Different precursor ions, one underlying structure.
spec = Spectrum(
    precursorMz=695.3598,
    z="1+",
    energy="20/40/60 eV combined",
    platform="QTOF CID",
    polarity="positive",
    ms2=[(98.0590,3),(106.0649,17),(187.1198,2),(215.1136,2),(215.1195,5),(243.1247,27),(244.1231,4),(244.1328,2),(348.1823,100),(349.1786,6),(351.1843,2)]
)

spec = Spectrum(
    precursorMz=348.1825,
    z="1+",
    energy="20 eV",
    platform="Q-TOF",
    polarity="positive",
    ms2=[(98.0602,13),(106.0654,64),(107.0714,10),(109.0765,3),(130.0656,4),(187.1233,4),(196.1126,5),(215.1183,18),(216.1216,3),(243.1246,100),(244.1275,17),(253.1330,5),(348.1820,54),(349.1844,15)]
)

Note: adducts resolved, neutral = 347.1763 from 695.3598 as [2M+H]+; 347.1752 from 348.1825 as [M+H]+.
MolecularFormula: C20H21N5O. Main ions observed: from the [2M+H]+ precursor, 348.1823 C20H22N5O+, 243.1247 C13H15N4O+, 106.0649 C7H8N+, 98.0590 C5H8NO+. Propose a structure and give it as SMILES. CC(c1cccnc1)N(C(=O)Cn1cc(-c2ccccc2)nn1)C1CC1.
